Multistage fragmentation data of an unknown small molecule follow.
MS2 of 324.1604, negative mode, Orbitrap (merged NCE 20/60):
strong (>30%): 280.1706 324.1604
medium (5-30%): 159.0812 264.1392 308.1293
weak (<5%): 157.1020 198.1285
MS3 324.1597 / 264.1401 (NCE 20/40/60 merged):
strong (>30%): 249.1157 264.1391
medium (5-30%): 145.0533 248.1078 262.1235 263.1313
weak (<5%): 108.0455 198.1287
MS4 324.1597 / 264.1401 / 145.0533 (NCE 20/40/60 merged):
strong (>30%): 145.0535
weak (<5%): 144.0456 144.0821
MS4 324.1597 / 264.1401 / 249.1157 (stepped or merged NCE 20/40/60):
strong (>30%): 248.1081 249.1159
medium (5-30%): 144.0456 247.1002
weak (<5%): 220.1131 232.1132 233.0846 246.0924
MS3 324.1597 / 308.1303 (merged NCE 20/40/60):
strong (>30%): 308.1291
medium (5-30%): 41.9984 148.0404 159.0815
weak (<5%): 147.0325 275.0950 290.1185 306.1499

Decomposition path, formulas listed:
C20H22NO3-, minus C2H4O2 gives C18H18NO-, minus C9H11 gives C9H7NO-
C20H22NO3-, minus C2H4O2 gives C18H18NO-, minus CH3 gives C17H15NO-
C20H22NO3-, minus CH4 gives C19H18NO3-
{"adduct": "[M-H]-", "formula": "C20H23NO3", "smiles": "c1(-c2c(C)cc(C)cc2C)c(O)[nH]c2c(c1=O)C(=O)CC(C)(C)C2"}
